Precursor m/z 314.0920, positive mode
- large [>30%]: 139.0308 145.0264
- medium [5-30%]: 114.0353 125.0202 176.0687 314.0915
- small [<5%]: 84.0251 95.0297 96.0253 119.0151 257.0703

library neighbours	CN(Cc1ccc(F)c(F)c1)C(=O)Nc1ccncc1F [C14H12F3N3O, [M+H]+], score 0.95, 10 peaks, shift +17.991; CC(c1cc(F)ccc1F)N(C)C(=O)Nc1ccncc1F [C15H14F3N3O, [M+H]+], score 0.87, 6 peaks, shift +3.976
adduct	[M+H]+
neutral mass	313.0838
formula	C14H11F4N3O
fragments	176.0687 C8H9F3N+; 145.0264 C7H4F3+; 139.0308 C6H4FN2O+; 125.0202 C7H3F2+
smiles	CN(Cc1cc(F)c(F)c(F)c1)C(=O)Nc1ccncc1F
instrument	Bruker timsTOF Pro 2
collision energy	20/40/60 eV combined
ccs	169.8
